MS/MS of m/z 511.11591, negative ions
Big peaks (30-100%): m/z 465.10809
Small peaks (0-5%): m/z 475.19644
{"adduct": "[M+HCOO]-", "formula": "C22H21F3N2O4S", "precursor_ion": "C23H22F3N2O6S-", "neutral_losses": "CH2O2 (formic acid from the adduct) to 465.10809", "class": "Anilides", "smiles": "Cc1c(C(=O)Nc2ccc(S(C)(=O)=O)cc2)cn(CCO)c1-c1ccccc1C(F)(F)F", "name": "Esaxerenone", "instrument": "Orbitrap ID-X", "collision_energy": "NCE 15"}
